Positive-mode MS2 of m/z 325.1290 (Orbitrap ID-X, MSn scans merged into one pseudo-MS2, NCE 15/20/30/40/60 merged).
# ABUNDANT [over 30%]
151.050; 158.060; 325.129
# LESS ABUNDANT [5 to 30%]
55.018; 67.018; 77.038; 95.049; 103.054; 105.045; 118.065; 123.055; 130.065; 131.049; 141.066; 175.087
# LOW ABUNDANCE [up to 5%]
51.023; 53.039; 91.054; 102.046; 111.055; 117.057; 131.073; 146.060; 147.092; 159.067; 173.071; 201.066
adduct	[M+H]+
neutral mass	324.1222
formula	C17H16N4O3
smiles	Cc1cc(=O)n(CC(=O)NCc2ccc(-c3ccoc3)nc2)cn1
